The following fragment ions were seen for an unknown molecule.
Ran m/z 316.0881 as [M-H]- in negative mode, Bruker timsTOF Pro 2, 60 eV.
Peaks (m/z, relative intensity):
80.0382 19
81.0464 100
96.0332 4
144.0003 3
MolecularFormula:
C14H15N5O2S
What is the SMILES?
Cc1[nH]ncc1S(=O)(=O)NCc1cccc(-n2cccn2)c1
What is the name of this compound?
5-methyl-N-{[3-(1H-pyrazol-1-yl)phenyl]methyl}-1H-pyrazole-4-sulfonamide
